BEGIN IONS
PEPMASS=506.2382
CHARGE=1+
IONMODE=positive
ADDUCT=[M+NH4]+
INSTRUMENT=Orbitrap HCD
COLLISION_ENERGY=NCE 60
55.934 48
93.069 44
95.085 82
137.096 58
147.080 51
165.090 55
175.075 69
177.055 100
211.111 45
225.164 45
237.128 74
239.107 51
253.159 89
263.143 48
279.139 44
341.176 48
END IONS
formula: C26H32O9
groups: ester, lactone, ketone, alcohol, methoxy
smiles: C=C1CC2(O)C3(C)CCC(=O)C(C)(C)C3=C(O)C(=O)C2(C)C2C(=O)OC(C)(C(=O)OC)C(=O)C12C
name: Terretonin
reported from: Aspergillus terreus
